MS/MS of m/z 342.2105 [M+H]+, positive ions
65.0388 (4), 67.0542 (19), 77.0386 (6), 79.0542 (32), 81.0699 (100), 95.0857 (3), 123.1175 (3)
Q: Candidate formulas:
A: C18H31NO3S (+2.2 ppm), C15H29F2NO5 (+5.4 ppm), C10H28ClN9O2 (-6.5 ppm), C11H28FN7O2S (+6.7 ppm), C14H33ClN3O2P (+9.8 ppm); 25 CHNOPSFCl formulas within 10 ppm
Q: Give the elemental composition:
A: C18H31NO3S
Q: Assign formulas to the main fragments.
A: 123.1175 C9H15+, 95.0857 C7H11+, 81.0699 C6H9+, 79.0542 C6H7+, 67.0542 C5H7+, 65.0388 C5H5+
Q: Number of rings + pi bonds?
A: 4
Q: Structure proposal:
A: C(C)(NC(=O)CS(=O)(=O)CC1CCCCC1)C1CC2CCC1C2
Q: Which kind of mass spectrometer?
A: Bruker timsTOF Pro 2
Q: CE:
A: 60 eV
Q: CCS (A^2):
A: 189.9
